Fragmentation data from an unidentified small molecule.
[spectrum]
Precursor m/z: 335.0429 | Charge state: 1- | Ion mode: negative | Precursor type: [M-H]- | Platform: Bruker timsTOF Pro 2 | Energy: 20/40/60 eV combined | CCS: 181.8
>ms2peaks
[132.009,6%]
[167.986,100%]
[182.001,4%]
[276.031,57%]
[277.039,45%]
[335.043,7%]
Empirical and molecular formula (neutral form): C15H13ClN2O5
Tentative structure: O=C(O)COc1ccc(NC(=O)c2cc(C3CC3)no2)cc1Cl
